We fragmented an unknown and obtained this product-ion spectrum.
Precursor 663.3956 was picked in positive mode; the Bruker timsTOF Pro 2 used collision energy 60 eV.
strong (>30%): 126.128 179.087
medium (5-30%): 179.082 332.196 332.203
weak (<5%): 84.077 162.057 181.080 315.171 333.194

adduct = [2M+H]+
precursor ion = C30H59N6O6S2+
fragments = 126.128 C8H16N+
formula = C15H29N3O3S
rdbe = 3
smiles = CS(=O)(=O)N1CCC(CNC(=O)C(N)CC2CCCCC2)C1
